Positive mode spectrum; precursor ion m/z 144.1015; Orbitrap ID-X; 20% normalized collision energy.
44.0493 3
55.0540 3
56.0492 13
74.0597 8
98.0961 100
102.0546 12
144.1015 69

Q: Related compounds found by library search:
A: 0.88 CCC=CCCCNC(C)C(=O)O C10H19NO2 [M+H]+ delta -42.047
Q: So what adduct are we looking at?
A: [M+H]+
Q: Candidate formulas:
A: C7H13NO2 (-2.8 ppm)
Q: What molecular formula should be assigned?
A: C7H13NO2
Q: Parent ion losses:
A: CH2O2 (formic acid (or H2O + CO)) to 98.0961
Q: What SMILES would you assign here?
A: C1C(C)CN1C(C)C(=O)O
